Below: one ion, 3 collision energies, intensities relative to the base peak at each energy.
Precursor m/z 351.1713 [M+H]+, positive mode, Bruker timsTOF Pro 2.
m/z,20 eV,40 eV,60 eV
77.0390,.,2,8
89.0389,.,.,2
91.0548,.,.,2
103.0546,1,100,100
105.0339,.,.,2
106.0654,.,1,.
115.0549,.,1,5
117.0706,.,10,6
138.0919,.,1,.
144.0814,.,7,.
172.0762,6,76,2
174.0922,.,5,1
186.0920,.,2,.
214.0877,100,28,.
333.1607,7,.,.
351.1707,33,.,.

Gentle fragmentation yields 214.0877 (C13H12NO2+) as the main ion, while stronger fragmentation makes 103.0546 (C8H7+) the main ion.
Note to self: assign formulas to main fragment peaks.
214.0877 C13H12NO2+; 172.0762 C11H10NO+; 103.0546 C8H7+
From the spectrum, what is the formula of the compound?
C21H22N2O3
Deduced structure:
COCc1ccc(NC(=O)CCc2nc(C)c(-c3ccccc3)o2)cc1
